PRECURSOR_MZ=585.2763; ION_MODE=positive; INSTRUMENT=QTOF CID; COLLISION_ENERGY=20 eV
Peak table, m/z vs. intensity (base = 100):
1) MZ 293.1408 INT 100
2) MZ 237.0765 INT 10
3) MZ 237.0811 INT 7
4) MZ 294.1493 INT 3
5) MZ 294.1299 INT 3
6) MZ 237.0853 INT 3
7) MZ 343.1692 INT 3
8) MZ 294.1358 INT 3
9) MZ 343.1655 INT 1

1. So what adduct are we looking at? [2M+H]+
2. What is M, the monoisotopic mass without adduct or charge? 292.1336
3. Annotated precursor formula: C28H35F2N8O4+
4. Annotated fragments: 293.1408 C14H18FN4O2+, 237.0765 C13H9N4O+
5. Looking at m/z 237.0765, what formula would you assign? C13H9N4O+
6. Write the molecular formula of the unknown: C14H17FN4O2
7. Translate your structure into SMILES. CC(C)(C)n1ncn(CC(=O)Nc2ccccc2F)c1=O
